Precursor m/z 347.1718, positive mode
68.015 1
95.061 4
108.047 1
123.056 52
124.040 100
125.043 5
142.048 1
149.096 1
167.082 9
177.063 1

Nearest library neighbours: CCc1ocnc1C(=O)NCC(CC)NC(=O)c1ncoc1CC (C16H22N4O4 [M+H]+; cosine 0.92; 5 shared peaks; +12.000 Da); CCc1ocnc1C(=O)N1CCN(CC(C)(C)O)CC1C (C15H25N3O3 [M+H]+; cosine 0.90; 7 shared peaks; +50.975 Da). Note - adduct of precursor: [M+H]+. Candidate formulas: C10H22N10O2S (-0.8 ppm), C17H22N4O4 (+1.2 ppm), C17H25ClF2N2O (+6.3 ppm); 54 CHNOPSFCl formulas within 10 ppm. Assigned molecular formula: C17H22N4O4. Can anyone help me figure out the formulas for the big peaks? 167.082 C8H11N2O2+, 124.040 C6H6NO2+, 123.056 C6H7N2O+, 95.061 C5H7N2+. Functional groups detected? amide; piperazine. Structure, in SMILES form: CCc1ocnc1C(=O)N1CCN(C(=O)c2ncoc2CC)C(C)C1. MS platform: Bruker timsTOF Pro 2. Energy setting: 60 eV. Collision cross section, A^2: 175.8.
